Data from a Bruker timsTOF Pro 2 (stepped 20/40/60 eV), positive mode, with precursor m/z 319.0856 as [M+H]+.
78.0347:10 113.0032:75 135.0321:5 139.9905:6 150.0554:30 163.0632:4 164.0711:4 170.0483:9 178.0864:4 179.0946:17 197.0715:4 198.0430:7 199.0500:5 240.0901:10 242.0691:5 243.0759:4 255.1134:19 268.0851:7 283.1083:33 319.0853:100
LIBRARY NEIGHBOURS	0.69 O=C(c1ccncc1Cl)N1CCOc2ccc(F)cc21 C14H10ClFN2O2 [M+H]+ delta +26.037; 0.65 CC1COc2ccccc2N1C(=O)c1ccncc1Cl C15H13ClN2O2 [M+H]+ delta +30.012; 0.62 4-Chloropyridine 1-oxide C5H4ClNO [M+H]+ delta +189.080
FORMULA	C16H15ClN2O3
SMILES	COc1ccc2c(c1)N(C(=O)c1ccncc1Cl)CC(C)O2
